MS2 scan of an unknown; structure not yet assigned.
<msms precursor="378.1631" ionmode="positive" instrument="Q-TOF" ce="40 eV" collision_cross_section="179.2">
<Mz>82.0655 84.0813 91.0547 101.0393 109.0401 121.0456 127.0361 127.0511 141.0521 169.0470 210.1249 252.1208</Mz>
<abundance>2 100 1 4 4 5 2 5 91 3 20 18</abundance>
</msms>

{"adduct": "[M+H]+", "fragments": "252.1208 C14H16F2NO+; 169.0470 C9H7F2O+; 141.0521 C8H7F2+; 109.0401 C5H5N2O+; 84.0813 C5H10N+", "formula": "C19H21F2N3O3", "smiles": "Cc1c(C(=O)O)cnn1C1CCN(C(=O)CCc2cccc(F)c2F)CC1"}
